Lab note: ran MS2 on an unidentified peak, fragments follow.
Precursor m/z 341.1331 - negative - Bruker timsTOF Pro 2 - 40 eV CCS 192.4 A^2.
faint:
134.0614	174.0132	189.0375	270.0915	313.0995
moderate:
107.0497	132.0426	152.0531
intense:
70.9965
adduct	[M-H]-
formula	C19H22N2O2S
smiles	Cc1cccc2c1OCCC2NC(=O)c1sc(CC2CC2)nc1C
